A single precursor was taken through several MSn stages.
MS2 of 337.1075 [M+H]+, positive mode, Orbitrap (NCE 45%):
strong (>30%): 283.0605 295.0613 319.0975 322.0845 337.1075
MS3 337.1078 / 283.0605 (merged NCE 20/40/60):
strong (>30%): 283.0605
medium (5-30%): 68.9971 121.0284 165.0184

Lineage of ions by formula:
C20H17O5+, minus C4H6 gives C16H11O5+
So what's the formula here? C20H16O5
Biosynthetic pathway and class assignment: Shikimates and Phenylpropanoids > Flavonoids
Known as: Carpachromene
SMILES: CC1(C)C=Cc2c(cc3oc(-c4ccc(O)cc4)cc(=O)c3c2O)O1
